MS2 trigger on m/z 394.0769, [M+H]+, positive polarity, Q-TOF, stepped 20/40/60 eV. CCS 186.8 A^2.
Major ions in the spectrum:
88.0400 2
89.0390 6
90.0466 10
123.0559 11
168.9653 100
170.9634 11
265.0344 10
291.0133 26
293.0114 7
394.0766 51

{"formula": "C17H20BrN3O3", "smiles": "Cc1nn(Cc2cccc(Br)c2)c(C)c1C(=O)N(C)CCC(=O)O"}
